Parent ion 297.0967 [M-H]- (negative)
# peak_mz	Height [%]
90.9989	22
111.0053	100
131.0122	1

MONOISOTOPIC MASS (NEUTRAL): 298.1041. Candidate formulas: C13H13F3N4O (-0.6 ppm), C10H15ClN8O (-5.9 ppm), C11H18F3N2O2P (-6.1 ppm); 40 CHNOPSFCl formulas within 10 ppm. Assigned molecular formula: C13H13F3N4O. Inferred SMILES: c1c(F)cc(F)c(C(=O)NCCCc2n[nH]c(C)n2)c1F. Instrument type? Bruker timsTOF Pro 2. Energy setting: 60 eV. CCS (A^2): 163.7.
